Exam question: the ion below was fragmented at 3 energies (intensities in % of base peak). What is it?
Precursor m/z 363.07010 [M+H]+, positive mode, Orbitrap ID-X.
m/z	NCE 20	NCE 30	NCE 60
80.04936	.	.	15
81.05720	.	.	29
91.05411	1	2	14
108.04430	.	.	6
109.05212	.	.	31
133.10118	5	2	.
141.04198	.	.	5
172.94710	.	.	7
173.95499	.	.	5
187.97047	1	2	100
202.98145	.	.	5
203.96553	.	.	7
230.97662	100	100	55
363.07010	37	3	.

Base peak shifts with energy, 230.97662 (C7H8BrN2O2+) first, then 187.97047 (C6H7BrNO+) at the top of the ramp.
1. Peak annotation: 230.97662 C7H8BrN2O2+; 187.97047 C6H7BrNO+; 109.05212 C6H7NO+; 81.05720 C5H7N+; 80.04936 C5H6N+
2. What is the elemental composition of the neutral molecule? C17H19BrN2O2
3. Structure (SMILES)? CCC(C)(NC(=O)c1cc(=O)n(C)cc1Br)c1ccccc1
